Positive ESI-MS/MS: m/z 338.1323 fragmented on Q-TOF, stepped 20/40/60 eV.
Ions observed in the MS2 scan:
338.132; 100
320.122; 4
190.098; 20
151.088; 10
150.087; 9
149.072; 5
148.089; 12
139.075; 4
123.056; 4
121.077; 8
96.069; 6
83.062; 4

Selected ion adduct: [M+H]+. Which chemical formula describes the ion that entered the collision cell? C16H18F2N3O3+. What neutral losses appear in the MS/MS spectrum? H2O (water) to 320.122. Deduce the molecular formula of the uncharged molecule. C16H17F2N3O3. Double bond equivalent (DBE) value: 9. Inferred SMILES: Cn1ccnc1C1OCCC1NC(=O)COc1ccc(F)cc1F.
